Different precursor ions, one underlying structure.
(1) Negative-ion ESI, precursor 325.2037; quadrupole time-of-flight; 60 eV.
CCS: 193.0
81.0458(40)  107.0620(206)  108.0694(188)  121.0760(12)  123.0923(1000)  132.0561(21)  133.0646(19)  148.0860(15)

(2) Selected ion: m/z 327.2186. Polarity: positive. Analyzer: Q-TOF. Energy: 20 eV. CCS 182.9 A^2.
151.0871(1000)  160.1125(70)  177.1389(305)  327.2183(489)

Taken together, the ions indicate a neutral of 326.2110 from 325.2037 as [M-H]-; 326.2113 from 327.2186 as [M+H]+.
Q: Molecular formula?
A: C19H26N4O
Q: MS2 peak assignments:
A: from the [M-H]- precursor, 123.0923 C7H11N2-; 108.0694 C6H8N2-; 107.0620 C6H7N2-; 81.0458 C4H5N2-
Q: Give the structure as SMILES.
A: Cc1n[nH]c(C(C)C)c1C(=O)NC1CCN(c2ccccc2)CC1
